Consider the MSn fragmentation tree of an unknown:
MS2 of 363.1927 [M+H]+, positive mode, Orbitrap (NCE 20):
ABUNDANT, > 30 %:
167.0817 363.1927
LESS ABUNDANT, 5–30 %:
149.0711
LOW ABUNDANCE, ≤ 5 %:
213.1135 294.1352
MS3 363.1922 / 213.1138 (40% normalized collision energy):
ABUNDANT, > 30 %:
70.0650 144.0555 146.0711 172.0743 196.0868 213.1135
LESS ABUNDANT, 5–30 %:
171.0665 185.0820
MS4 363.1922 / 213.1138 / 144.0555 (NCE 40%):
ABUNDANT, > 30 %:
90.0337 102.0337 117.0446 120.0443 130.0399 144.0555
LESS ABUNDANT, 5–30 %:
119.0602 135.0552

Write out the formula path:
C20H23N6O+, minus C8H10N2O gives C12H13N4+, minus C4H7N gives C8H6N3+
FORMULA	C20H22N6O
SMILES	c1cccc2nc(N3CCCC3)c(NC(=O)c3cc(C4CC4)n(C)n3)nc12
